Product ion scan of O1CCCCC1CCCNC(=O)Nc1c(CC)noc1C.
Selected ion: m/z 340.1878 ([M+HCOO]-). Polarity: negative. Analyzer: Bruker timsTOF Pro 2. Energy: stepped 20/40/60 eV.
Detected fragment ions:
[239.141; 100 / 294.182; 76 / 185.072; 26]
CCS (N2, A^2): 184.8
